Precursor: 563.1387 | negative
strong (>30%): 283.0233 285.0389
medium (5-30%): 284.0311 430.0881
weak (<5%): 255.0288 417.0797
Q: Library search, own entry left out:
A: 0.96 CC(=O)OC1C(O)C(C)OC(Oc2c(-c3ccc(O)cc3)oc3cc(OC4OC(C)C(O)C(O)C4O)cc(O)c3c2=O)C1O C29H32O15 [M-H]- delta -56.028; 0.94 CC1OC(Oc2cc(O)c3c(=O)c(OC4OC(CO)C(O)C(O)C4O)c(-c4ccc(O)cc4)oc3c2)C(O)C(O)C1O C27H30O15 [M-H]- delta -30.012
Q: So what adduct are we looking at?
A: [M-H]-
Q: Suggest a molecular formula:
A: C26H28O14
Q: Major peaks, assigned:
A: 430.0881 C21H18O10-; 285.0389 C15H9O6-; 284.0311 C15H8O6-; 283.0233 C15H7O6-
Q: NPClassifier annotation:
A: Shikimates and Phenylpropanoids > Flavonoids
Q: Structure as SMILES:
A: CC1OC(Oc2cc(O)c3c(=O)c(OC4OCC(O)C(O)C4O)c(-c4ccc(O)cc4)oc3c2)C(O)C(O)C1O
Q: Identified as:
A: Kaenpferol 3-xyloside 7-rhamnoside
Q: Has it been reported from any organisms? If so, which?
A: Vicia faba, Lotus tenuis, Lotus hirsutus and 1 more
Q: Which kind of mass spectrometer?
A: Orbitrap ID-X
Q: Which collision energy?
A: NCE 45%
